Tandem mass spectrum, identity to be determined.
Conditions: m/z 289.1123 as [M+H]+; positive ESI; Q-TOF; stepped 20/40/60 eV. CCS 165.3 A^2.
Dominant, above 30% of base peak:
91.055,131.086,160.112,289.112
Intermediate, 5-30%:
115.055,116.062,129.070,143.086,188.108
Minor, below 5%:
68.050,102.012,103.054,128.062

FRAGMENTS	160.112 C11H14N+; 131.086 C10H11+; 129.070 C10H9+; 116.062 C9H8+; 91.055 C7H7+
FORMULA	C14H16N4OS
SMILES	c1ccccc1C1CCCN1CC(=O)Nc1nncs1
